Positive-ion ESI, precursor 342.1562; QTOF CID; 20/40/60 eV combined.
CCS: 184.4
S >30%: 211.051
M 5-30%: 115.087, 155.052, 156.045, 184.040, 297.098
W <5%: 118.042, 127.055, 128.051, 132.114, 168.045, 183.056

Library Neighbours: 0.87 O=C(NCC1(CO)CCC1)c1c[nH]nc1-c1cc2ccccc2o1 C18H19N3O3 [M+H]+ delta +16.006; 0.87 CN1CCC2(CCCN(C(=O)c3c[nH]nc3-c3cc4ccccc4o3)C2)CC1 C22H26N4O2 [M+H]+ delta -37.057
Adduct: [M+H]+
Neutral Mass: 341.1488
Candidate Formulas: C17H19N5O3 (+0.4 ppm), C14H28FNO3S2 (-1.6 ppm), C13H27NO7S (-5.6 ppm), C14H29ClNO4P (-9.8 ppm); 43 CHNOPSFCl formulas within 10 ppm
Formula: C17H19N5O3
Fragments: 297.098 C15H13N4O3+, 211.051 C12H7N2O2+, 183.056 C11H7N2O+, 115.087 C5H11N2O+
Neutral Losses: C2H7N (dimethylamine or ethylamine) to 297.098
Smiles: CN(C)C(=O)NCCNC(=O)c1c[nH]nc1-c1cc2ccccc2o1
